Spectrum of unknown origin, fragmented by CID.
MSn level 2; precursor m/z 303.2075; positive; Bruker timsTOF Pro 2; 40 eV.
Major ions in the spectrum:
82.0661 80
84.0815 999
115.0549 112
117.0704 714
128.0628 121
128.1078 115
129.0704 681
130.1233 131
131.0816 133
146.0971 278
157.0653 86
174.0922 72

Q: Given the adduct [M+H]+, what is the neutral mass? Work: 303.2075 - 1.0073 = 302.2002 Da.
Only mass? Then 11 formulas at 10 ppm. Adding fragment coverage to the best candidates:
C15H27FN2O3 -1.1 ppm, 35%
C18H26N2O2 +2.6 ppm, 94%
C11H23FN8O +7.7 ppm, 39%
Taking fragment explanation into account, C18H26N2O2 ranks highest (+2.6 ppm; RDBE 7).
Explained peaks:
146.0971 C10H12N+, loss of C8H15NO2
130.1233 C7H16NO+, loss of C11H11NO
129.0704 C10H9+, loss of C8H18N2O2
117.0704 C9H9+, loss of C9H18N2O2
84.0815 C5H10N+, loss of C13H17NO2; tetrahydropyridinium (piperidine type)
All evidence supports C18H26N2O2 with the connectivity CCOC1CCCN(C(=O)Cc2cccc3c2CCNC3)C1.
